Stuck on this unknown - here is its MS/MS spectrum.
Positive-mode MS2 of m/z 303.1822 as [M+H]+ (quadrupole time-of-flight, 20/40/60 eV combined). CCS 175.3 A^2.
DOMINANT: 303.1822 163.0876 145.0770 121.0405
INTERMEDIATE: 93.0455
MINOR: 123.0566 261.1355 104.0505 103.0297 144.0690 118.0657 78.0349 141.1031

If [M+H]+ is correct, the neutral compound is 303.1822 - 1.0073 = 302.1749 Da.
Formula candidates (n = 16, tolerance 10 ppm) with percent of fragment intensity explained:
C9H22N10S -0.1 ppm, 63%
C16H22N4O2 +2.1 ppm, 100%
C9H19FN10O +7.2 ppm, 66%
Formula C16H22N4O2 matches the most product ion signal (+2.1 ppm, 8 rings plus double bonds).
Fragment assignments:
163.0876 C9H11N2O+, loss of C7H12N2O
145.0770 C9H9N2+, loss of C7H14N2O2
123.0566 C6H7N2O+, loss of C10H16N2O
121.0405 C6H5N2O+, loss of C10H18N2O
93.0455 C5H5N2+, loss of C11H18N2O2
Give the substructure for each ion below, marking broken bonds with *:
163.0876 *C(=O)c1cccnc1NC(C)C
123.0566 *Nc1ncccc1C(*)=O
121.0405 *Nc1ncccc1C(*)=O
93.0455 *Nc1ncccc1*
Formula C16H22N4O2 - structure CC(C)Nc1ncccc1C(=O)N1CCCC2C(=O)NCC21.
